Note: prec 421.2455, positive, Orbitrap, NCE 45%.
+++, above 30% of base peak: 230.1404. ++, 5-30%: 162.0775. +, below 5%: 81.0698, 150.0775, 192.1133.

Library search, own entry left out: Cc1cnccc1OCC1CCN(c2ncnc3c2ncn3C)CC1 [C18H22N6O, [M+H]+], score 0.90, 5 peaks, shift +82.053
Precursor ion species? [M+H]+
Formula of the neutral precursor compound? C22H28N8O
Translate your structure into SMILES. n1cnn2c(N3CCC(COc4ccc5nc(C(C)(C)C)cn5n4)CC3)cc(C)nc12
